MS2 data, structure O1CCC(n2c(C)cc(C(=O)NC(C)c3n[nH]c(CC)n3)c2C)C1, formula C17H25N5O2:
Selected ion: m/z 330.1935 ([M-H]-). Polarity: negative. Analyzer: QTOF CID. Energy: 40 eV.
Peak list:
(122.0720, 100) <C6H8N3->
(137.0723, 46) <C7H9N2O->
(94.0645, 19) <C6H8N->
(107.0480, 10)
Collision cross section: 200.8
